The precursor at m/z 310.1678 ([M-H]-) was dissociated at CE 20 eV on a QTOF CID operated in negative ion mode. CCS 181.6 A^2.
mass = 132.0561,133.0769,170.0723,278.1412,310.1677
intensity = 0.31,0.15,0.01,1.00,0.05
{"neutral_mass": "311.1746", "precursor_ion": "C17H20N5O-", "fragments": "278.1412 C16H16N5-, 133.0769 C8H9N2-, 132.0561 C7H6N3-", "neutral_losses": "CH4O (methanol) to 278.1412", "formula": "C17H21N5O", "rdbe": "10", "groups": "methoxy, nitrile, pyridine, pyrrolidine, imidazole", "smiles": "COC1CC(c2nc(C)c(C)[nH]2)N(c2ccc(C#N)c(C)n2)C1", "name": "6-[(2S,4R)-2-(4,5-dimethyl-1H-imidazol-2-yl)-4-methoxypyrrolidin-1-yl]-2-methylpyridine-3-carbonitrile"}
